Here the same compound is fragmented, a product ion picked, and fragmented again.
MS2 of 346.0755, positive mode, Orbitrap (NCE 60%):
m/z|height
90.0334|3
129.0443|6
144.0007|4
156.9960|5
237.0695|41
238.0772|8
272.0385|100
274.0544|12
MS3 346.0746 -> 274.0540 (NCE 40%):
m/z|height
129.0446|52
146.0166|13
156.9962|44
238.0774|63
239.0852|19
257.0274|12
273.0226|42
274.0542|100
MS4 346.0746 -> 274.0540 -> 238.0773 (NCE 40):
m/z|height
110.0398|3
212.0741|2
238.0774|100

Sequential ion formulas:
C17H14ClFN3O2+ -(C3H4O2)-> C14H10ClFN3+ -(ClH)-> C14H9FN3+
Adduct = [M+H]+
Formula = C17H13ClFN3O2
Smiles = CCOC(=O)c1nc(Nc2ccc(F)c(Cl)c2)c2ccccc2n1
